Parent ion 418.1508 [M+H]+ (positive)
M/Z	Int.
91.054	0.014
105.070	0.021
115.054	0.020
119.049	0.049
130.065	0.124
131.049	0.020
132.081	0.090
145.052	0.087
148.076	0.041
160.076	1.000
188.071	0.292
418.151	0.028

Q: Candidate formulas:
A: C22H19N5O4 (-0.4 ppm), C22H25ClFN3S (-1.6 ppm), C9H21ClF5N9O2 (+2.0 ppm), C16H25Cl2N7O2 (-2.8 ppm), C15H30ClFN3O3PS (+4.1 ppm); 79 CHNOPSFCl formulas within 5 ppm
Q: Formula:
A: C22H19N5O4
Q: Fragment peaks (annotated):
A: 160.076 C10H10NO+; 132.081 C9H10N+; 130.065 C9H8N+
Q: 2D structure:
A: c1(-c2cccc(C3(C)NC(=O)NC3=O)c2)noc(CN2CCc3ccccc3C2=O)n1
Q: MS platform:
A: Orbitrap ID-X
Q: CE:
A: stepped or merged NCE 20/30/60
